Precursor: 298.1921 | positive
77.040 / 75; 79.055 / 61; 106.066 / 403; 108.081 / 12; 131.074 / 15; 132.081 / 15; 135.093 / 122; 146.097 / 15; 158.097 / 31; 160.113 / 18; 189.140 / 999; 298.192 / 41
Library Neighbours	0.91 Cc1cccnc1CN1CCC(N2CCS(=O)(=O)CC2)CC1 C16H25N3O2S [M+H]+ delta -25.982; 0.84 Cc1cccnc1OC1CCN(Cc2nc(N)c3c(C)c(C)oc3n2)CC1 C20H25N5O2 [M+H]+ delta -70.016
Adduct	[M+H]+
Formula	C18H23N3O
Name	5-methyl-2-({4-[(3-methylpyridin-2-yl)oxy]piperidin-1-yl}methyl)pyridine
Smiles	Cc1ccc(CN2CCC(Oc3ncccc3C)CC2)nc1
Instrument	Bruker timsTOF Pro 2
Collision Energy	stepped 20/40/60 eV
Ccs	176.5
